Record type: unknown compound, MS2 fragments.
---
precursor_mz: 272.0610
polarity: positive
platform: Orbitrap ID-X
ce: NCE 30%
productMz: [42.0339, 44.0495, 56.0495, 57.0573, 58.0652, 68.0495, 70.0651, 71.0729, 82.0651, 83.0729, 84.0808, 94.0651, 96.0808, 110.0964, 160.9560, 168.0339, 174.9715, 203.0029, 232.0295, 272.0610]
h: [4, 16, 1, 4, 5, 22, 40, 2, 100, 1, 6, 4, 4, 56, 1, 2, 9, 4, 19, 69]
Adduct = [M+H]+
Formula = C13H15Cl2NO
Smiles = N(C)(CC#C)CCCOc1ccc(Cl)cc1Cl
Name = Clorgiline
